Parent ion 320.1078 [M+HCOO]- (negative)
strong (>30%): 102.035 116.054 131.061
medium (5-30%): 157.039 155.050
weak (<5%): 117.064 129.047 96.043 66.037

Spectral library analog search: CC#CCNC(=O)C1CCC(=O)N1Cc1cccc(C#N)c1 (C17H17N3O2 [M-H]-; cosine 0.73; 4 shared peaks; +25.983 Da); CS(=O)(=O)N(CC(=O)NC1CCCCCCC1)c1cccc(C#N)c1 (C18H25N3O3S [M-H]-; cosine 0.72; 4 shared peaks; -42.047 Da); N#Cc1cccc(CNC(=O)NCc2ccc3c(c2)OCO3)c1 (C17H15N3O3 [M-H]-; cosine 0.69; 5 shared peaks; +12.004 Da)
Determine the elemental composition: C14H17N3OS
Detected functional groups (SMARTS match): nitrile; urea; thioether; benzene ring
Top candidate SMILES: N#Cc1cccc(CNC(=O)NC2CCCSC2)c1
Instrument: Bruker timsTOF Pro 2
Energy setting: 40 eV
CCS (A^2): 181.4
